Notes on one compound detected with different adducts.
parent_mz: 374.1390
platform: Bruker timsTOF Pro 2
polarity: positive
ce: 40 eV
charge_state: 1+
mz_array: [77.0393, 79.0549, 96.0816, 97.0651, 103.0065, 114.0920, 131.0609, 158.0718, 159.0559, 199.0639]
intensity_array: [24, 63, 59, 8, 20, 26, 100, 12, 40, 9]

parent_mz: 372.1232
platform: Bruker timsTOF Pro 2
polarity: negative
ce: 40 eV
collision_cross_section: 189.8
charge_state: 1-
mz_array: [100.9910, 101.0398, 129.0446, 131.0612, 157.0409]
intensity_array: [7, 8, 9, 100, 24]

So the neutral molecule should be 373.1317 from 374.1390 as [M+H]+, 373.1305 from 372.1232 as [M-H]-.
Formula	C18H20ClN5O2
Fragments	from the [M+H]+ precursor, 159.0559 C9H7N2O+, 131.0609 C8H7N2+, 114.0920 C6H12NO+, 96.0816 C6H10N+, 79.0549 C6H7+
Smiles	O=C(Cc1n[nH]c2ccccc12)NC1CC(Cn2cc(Cl)cn2)CC1O
Name	rac-N-[(1R,2R)-4-[(4-chloro-1H-pyrazol-1-yl)methyl]-2-hydroxycyclopentyl]-2-(1H-indazol-3-yl)acetamide
